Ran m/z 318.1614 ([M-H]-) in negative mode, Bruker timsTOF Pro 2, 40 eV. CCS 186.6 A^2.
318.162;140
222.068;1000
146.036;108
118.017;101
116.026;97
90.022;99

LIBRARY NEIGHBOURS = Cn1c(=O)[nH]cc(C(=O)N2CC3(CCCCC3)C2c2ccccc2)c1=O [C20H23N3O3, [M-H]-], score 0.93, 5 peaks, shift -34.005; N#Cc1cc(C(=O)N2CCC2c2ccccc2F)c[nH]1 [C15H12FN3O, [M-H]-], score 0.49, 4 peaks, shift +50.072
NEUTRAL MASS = 319.1685
CANDIDATE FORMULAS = C12H23ClFN7 (-0.2 ppm), C20H21N3O (+0.7 ppm), C17H22FN3O2 (-2.9 ppm), C13H26N3O4P (+8.1 ppm); 23 CHNOPSFCl formulas within 10 ppm
FORMULA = C20H21N3O
PRECURSOR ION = C20H20N3O-
GROUPS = amide, nitrile, benzene ring
SMILES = N#Cc1cc(C(=O)N2CC3(CCCCC3)C2c2ccccc2)c[nH]1
